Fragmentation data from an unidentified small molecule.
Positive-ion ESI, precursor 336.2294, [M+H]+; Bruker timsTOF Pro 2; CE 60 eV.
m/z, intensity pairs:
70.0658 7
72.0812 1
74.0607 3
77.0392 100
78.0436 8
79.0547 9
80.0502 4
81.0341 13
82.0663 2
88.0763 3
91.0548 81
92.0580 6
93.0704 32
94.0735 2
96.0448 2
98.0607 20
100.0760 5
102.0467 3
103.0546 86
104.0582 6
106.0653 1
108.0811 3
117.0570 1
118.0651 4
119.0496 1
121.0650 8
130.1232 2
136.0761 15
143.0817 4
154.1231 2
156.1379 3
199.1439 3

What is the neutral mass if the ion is [M+H]+? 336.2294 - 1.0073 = 335.2221 Da.
The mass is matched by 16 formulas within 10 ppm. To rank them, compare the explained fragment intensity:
C18H29N3O3 +3.7 ppm, 65%
C12H30N7O2P +6.8 ppm, 63%
C23H29NO -8.3 ppm, 61%
Candidate C18H29N3O3 preferred (+3.7 ppm, RDBE 6); candidates such as C12H30N7O2P achieve the same coverage only with more heteroatom kinds.
Consistent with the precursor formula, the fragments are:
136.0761 C8H10NO+, loss of C10H20N2O2
103.0546 C8H7+, loss of C10H23N3O3
98.0607 C5H8NO+, loss of C13H22N2O2
93.0704 C7H9+, loss of C11H21N3O3
91.0548 C7H7+, loss of C11H23N3O3
81.0341 C5H5O+, loss of C13H25N3O2
77.0392 C6H5+, loss of C12H25N3O3
Substructure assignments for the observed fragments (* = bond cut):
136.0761 *N1CCCC1c1ccco1
81.0341 *C(*)c1ccco1
The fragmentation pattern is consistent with CC(C)CN1CCOC(CNC(=O)N2CCCC2c2ccco2)C1, formula C18H29N3O3.
Stereochemistry: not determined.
